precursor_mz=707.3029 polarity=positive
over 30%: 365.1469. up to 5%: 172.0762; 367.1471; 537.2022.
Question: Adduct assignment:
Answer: [2M+Na]+
Question: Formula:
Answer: C19H22N2O4
Question: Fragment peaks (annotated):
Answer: 365.1469 C19H22N2NaO4+
Question: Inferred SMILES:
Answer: C1(NC(=O)NCc2ccc(OC)c(OC)c2)c2ccccc2CC1O
Question: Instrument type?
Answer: Bruker timsTOF Pro 2
Question: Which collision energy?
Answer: 20/40/60 eV combined
Question: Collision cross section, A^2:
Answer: 251.3
